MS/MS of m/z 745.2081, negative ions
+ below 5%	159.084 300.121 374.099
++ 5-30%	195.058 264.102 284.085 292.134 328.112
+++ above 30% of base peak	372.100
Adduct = [2M-H]-
Formula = C20H20ClNO4
Fragments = 372.100 C20H19ClNO4-; 328.112 C19H19ClNO2-; 292.134 C19H18NO2-; 284.085 C17H15ClNO-; 195.058 C11H12ClO-
Smiles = O=C(O)c1ccc(CNC(=O)C2(c3ccccc3Cl)CCOCC2)cc1
Instrument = Bruker timsTOF Pro 2
Collision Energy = 60 eV
Ccs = 265.1
